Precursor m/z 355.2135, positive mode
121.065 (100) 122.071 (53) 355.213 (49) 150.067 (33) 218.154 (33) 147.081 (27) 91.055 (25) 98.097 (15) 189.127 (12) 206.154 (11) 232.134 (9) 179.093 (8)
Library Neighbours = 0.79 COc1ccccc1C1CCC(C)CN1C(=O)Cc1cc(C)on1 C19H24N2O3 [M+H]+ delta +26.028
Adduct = [M+H]+
Formula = C20H26N4O2
Fragments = 218.154 C14H20NO+; 189.127 C13H17O+; 150.067 C7H8N3O+; 147.081 C10H11O+; 122.071 C6H8N3+; 121.065 C8H9O+; 98.097 C6H12N+; 91.055 C7H7+
Diagnostic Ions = 91.055 = benzyl/tropylium
Groups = amide, methoxy, benzene ring, piperidine
Smiles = c1nnc2n1CC(C(=O)N1CC(C)CCC1c1ccccc1OC)CC2
Instrument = Bruker timsTOF Pro 2
Collision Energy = 40 eV
Ccs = 185.9
